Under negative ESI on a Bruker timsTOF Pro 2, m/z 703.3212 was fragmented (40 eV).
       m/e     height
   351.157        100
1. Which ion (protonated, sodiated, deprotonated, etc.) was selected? [2M-H]-
2. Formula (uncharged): C18H20N6O2
3. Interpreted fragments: 351.157 C18H19N6O2-
